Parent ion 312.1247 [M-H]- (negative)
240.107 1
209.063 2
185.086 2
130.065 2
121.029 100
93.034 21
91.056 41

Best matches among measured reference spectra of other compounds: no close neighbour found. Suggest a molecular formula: C18H19NO4. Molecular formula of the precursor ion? C18H18NO4-. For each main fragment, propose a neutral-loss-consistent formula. 121.029 C7H5O2-; 93.034 C6H5O-; 91.056 C7H7-. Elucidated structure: CN(Cc1ccc2c(c1)OCCO2)Cc1ccccc1C(=O)O. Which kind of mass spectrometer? Bruker timsTOF Pro 2. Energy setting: 40 eV. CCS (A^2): 182.1.
